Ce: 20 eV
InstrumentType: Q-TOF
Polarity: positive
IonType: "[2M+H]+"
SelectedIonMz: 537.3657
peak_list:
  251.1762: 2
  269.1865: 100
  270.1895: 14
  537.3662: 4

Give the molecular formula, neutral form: C14H24N2O3. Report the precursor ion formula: C28H49N4O6+. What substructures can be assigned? amide, lactam, alcohol. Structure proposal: CC1(C(=O)NCC2(CO)CCCC2)CCC(=O)NC1.
